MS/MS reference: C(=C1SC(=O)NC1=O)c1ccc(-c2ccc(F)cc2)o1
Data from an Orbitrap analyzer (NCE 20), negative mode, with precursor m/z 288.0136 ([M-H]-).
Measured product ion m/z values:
**+++ (30-100%)** 288.0128 / 217.0125
**++ (5-30%)** 41.9983
**+ (0-5%)** 185.0410
